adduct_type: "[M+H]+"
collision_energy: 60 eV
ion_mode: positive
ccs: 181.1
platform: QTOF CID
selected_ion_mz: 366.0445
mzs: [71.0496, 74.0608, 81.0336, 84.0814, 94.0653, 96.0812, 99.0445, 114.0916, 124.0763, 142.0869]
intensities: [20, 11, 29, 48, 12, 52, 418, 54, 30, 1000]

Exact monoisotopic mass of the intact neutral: 365.0375. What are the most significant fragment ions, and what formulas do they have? 142.0869 C7H12NO2+; 114.0916 C6H12NO+; 99.0445 C5H7O2+. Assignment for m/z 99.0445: C5H7O2+. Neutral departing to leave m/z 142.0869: C8H5BrN2O. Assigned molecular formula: C15H16BrN3O3. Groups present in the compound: carboxylic acid; tertiary amine; benzene ring; piperidine; aryl bromide. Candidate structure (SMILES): O=C(O)C1CCCN(Cc2nc(-c3cccc(Br)c3)no2)C1.
